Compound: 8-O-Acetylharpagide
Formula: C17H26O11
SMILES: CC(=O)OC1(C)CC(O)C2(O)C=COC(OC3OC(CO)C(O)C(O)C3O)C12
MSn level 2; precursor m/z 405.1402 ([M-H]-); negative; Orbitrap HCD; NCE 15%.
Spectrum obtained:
Strong: m/z 179.056, 165.055, 345.118, 89.024, 183.066
Medium: m/z 119.035, 161.045, 59.014, 113.024, 197.081, 207.066, 101.024, 143.035, 71.013, 139.040
